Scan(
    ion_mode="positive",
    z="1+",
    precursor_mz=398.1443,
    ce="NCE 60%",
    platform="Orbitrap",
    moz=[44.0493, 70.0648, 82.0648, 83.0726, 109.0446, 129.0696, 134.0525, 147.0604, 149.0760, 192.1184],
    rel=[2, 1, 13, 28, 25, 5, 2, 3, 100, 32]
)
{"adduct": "[M+H]+", "precursor_ion": "C20H21FN5OS+", "fragments": "192.1184 C12H15FN+; 149.0760 C10H10F+; 83.0726 C5H9N+", "formula": "C20H20FN5OS", "rdbe": "13", "smiles": "Cn1c(=O)c2sccc2n2c(CN3CCC(Cc4ccc(F)cc4)C3)nnc12"}
